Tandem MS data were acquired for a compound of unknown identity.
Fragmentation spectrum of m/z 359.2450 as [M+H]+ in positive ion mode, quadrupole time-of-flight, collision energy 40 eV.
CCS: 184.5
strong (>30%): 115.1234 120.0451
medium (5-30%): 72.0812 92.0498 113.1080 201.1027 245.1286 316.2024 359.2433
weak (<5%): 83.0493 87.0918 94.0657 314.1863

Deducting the [M+H]+ adduct from the precursor gives 359.2450 - 1.0073 = 358.2377 Da.
Mass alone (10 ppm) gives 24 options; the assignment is C20H30N4O2, error +2.4 ppm, RDBE 8.
Proposed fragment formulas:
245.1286 C14H17N2O2+, loss of C6H14N2
201.1027 C12H13N2O+, loss of C8H18N2O
120.0451 C7H6NO+, loss of C13H25N3O
115.1234 C6H15N2+, loss of C14H16N2O2
92.0498 C6H6N+, loss of C14H25N3O2
Parts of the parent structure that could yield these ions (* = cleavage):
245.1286 *C(=O)CC1CCN(C(=O)c2ccnc(C)c2)CC1
201.1027 *C1CCN(C(=O)c2ccnc(C)c2)CC1
120.0451 *C(=O)c1ccnc(C)c1
115.1234 *N1CCN(CC)CC1
All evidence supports C20H30N4O2 with the connectivity C(=O)(c1ccnc(C)c1)N1CCC(CC(=O)N2CCN(CC)CC2)CC1.
